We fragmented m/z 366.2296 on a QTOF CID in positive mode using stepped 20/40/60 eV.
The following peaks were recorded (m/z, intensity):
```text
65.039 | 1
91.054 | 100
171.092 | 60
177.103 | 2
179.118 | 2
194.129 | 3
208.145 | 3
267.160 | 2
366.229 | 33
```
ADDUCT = [M+H]+
NEUTRAL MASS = 365.2216
PRECURSOR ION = C21H28N5O+
FRAGMENTS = 208.145 C11H18N3O+; 171.092 C11H11N2+; 91.054 C7H7+
DIAGNOSTIC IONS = 91.054 = benzyl/tropylium
FORMULA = C21H27N5O
RDBE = 11
GROUPS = secondary amine, benzene ring, imidazole, pyrazole
SMILES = C1(c2nccn2CC)OCCCC1NCc1cnn(Cc2ccccc2)c1
